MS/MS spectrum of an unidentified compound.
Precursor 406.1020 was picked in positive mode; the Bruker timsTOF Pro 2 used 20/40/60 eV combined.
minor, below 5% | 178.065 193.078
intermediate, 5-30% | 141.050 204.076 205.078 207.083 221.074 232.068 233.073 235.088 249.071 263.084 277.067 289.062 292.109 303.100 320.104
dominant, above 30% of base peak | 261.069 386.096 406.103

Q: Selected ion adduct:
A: [M+H]+
Q: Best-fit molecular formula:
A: C19H14F3N3O4
Q: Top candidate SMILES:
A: CN(Cc1cccc(C(F)(F)F)c1)C(=O)c1cc(=O)[nH]c2ccc([N+](=O)[O-])cc12
